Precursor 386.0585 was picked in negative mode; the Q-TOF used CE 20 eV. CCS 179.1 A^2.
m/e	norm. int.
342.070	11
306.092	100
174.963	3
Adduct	[M-H]-
Formula	C15H18ClN3O5S
Fragments	342.070 C14H17ClN3O3S-, 306.092 C14H16N3O3S-, 174.963 C6H4ClO2S-
Smiles	Cc1c(NS(=O)(=O)c2ccc(C(=O)O)c(Cl)c2)c(C)nn1CCOC
